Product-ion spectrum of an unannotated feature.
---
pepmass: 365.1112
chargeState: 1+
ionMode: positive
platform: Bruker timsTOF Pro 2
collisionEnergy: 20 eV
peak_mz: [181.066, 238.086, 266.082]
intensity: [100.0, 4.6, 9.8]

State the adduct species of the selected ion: [M+H]+
What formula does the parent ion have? C18H16F3N2O3+
Any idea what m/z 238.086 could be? C15H12NO2+
Precursor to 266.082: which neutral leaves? C2H4F3N
Based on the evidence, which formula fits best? C18H15F3N2O3
RDBE: 11
Inferred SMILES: c1ccc2c(c1)Oc1ccccc1C2C(=O)NCC(=O)NCC(F)(F)F
